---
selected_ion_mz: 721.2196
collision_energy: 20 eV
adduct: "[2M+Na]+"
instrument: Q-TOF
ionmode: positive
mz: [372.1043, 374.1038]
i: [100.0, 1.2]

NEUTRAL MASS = 349.1148
FORMULA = C18H20FNO3S
